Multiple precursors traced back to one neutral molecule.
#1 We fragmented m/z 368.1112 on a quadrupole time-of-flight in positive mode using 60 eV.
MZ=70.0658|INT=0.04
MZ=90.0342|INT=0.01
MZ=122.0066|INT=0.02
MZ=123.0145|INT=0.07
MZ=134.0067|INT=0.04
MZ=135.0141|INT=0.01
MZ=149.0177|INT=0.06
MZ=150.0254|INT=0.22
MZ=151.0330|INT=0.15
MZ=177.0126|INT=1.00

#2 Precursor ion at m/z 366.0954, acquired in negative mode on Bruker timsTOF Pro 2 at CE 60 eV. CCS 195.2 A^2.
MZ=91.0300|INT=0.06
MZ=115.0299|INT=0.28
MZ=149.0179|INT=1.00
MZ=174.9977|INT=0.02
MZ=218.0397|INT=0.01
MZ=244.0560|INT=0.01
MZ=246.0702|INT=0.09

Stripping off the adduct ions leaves 367.1039 from 368.1112 as [M+H]+, 367.1027 from 366.0954 as [M-H]-.
1. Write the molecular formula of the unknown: C16H21N3O3S2
2. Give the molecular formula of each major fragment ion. from the [M-H]- precursor, 246.0702 C12H12N3OS-; 149.0179 C7H5N2S-; 91.0300 C5H3N2-
3. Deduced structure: CCCCS(=O)(=O)N1CCCC1C(=O)Nc1ccc2ncsc2c1
